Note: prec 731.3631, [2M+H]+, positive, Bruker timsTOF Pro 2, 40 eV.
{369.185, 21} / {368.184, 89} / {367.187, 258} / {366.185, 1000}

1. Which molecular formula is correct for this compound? C18H27N3O3S
2. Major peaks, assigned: 366.185 C18H28N3O3S+
